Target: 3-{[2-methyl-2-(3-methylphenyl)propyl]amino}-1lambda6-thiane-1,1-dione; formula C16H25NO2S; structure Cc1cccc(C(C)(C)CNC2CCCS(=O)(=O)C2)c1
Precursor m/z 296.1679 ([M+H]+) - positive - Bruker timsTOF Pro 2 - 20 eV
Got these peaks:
Peak: 105.071, Intensity: 0.45; Peak: 119.086, Intensity: 0.04 <C9H11+>; Peak: 133.032, Intensity: 0.02 <C5H9O2S+>; Peak: 147.117, Intensity: 0.67 <C11H15+>; Peak: 150.059, Intensity: 0.41 <C5H12NO2S+>; Peak: 162.059, Intensity: 0.03 <C6H12NO2S+>; Peak: 296.169, Intensity: 1.00 <C16H26NO2S+>
